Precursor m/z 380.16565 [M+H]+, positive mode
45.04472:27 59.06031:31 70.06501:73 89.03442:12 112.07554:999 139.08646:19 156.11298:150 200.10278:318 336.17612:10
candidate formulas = C16H30NO5PS (+0.4 ppm), C10H25Cl2F2N9 (+1.5 ppm), C14H25N3O9 (-1.9 ppm), C13H28F2NO7P (+3.2 ppm); 40 CHNOPSFCl formulas within 5 ppm
formula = C14H25N3O9
precursor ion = C14H26N3O9+
name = Kasuminl
smiles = CC1OC(OC2C(O)C(O)C(O)C(O)C2O)C(N)CC1N=C(N)C(=O)O
main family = Streptomycetaceae
instrument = Orbitrap ID-X
collision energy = 20% (normalized)
